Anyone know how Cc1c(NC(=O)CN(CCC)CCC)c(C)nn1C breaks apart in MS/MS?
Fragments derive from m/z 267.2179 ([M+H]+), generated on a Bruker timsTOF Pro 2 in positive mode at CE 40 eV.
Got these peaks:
Major (over 30%) | 86.0968, 114.1285
Moderate (5 to 30%) | 72.0810
Minor (up to 5%) | 138.1032
Ion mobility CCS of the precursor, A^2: 166.1
